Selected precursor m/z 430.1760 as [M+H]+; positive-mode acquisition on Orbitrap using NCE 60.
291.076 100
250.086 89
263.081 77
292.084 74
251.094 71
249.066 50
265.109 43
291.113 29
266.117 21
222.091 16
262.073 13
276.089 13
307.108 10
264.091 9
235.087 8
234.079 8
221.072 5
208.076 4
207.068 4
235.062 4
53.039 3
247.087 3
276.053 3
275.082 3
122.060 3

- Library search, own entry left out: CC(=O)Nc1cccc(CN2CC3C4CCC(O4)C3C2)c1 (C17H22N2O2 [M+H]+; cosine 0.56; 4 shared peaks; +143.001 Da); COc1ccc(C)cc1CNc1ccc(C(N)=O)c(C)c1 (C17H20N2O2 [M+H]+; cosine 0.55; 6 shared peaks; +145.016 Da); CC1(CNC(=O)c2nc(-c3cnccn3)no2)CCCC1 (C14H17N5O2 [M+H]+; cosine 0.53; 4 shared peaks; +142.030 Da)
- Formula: C25H23N3O4
- Formula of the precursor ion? C25H24N3O4+
- Detected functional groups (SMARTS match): amide; methoxy; benzene ring; pyridine; furan
- Give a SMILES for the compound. Cc1ccc(C(C)=NNC(=O)c2cc(-c3ccc(OC)cc3OC)nc3ccccc23)o1
